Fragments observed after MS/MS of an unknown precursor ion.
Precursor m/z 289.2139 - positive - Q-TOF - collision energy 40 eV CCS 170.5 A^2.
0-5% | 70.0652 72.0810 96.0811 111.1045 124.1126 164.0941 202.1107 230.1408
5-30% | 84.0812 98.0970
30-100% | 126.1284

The [M+H]+ assignment implies a neutral mass of 289.2139 - 1.0073 = 288.2066 Da.
10 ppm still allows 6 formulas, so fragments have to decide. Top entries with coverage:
C17H27F3 +0.5 ppm, 0%
C15H24N6 +1.3 ppm, 100%
C12H25FN6O -2.7 ppm, 100%
C14H29ClN4 -5.0 ppm, 100%
C14H28N2O4 +6.0 ppm, 98%
Tied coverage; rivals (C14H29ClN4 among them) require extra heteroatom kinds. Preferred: C15H24N6, +1.3 ppm, RDBE 7.
Diagnostic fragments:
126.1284 C8H16N+, loss of C7H9N5
124.1126 C8H14N+, loss of C7H11N5
98.0970 C6H12N+, loss of C9H13N5
84.0812 C5H10N+, loss of C10H15N5; tetrahydropyridinium (piperidine type)
For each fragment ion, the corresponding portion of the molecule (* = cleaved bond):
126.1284 *C1CCN(CCC)CC1
124.1126 *C1CCN(CCC)CC1
Structure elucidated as CCCN1CCC(Nc2cc(CC)nc3ncnn23)CC1; its formula is C15H24N6.
